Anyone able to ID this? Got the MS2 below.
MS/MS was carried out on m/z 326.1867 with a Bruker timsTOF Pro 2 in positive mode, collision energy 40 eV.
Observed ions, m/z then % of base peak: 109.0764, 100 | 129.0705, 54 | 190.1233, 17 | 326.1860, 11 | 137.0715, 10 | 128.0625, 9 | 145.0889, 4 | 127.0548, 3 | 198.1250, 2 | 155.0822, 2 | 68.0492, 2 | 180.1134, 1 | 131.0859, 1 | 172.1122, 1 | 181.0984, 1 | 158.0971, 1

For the [M+H]+ case the neutral comes to 326.1867 - 1.0073 = 325.1794 Da.
A 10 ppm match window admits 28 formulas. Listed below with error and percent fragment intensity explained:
C19H23N3O2 +1.2 ppm, 100%
C16H24FN3O3 -2.3 ppm, 98%
C12H20FN9O +6.0 ppm, 97%
C16H27N3O2S -9.1 ppm, 98%
Fragment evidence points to C19H23N3O2; deviation +1.2 ppm, 10 rings plus double bonds.
Interpretation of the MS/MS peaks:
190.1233 C12H16NO+, loss of C7H8N2O
145.0889 C10H11N+, loss of C9H13N2O2
137.0715 C7H9N2O+, loss of C12H15NO
129.0705 C10H9+, loss of C9H15N3O2
128.0625 C10H8+, loss of C9H16N3O2
127.0548 C10H7+, loss of C9H17N3O2
109.0764 C6H9N2+, loss of C13H15NO2
Substructure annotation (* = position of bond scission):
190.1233 *N1CCOC2(CCc3ccccc32)C1
137.0715 *C(=O)Cc1c(C)n[nH]c1C
129.0705 *CC1(*)CCc2ccccc21
128.0625 *CC1(*)CCc2ccccc21
Pretty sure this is 1-{2,3-dihydrospiro[indene-1,2'-morpholin]-4'-yl}-2-(3,5-dimethyl-1H-pyrazol-4-yl)ethan-1-one, C19H23N3O2, SMILES Cc1n[nH]c(C)c1CC(=O)N1CCOC2(CCc3ccccc32)C1.
